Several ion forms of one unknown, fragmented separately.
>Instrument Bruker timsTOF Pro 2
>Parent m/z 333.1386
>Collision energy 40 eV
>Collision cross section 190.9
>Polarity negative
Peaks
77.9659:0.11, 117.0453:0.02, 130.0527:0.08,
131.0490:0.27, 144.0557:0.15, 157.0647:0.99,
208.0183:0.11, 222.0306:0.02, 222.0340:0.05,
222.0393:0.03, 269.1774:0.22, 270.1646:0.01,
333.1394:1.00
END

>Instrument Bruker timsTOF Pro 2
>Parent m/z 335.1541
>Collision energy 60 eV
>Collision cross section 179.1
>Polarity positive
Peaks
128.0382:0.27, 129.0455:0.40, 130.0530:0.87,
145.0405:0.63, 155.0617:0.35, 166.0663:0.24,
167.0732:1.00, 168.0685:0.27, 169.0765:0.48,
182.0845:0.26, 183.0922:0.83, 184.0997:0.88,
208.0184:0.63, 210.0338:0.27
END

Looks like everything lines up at 334.1459 from 333.1386 as [M-H]-; 334.1468 from 335.1541 as [M+H]+ neutral.
From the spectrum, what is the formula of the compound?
C16H22N4O2S
Determine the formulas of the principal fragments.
from the [M+H]+ precursor, 208.0184 C8H6N3O2S+; 184.0997 C12H12N2+; 183.0922 C12H11N2+; 167.0732 C12H9N+; 130.0530 C8H6N2+
Can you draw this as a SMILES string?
c1cc(N2CCC(N3CCCC3)CC2)c(C#N)cc1S(N)(=O)=O
Any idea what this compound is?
3-cyano-4-[4-(pyrrolidin-1-yl)piperidin-1-yl]benzene-1-sulfonamide
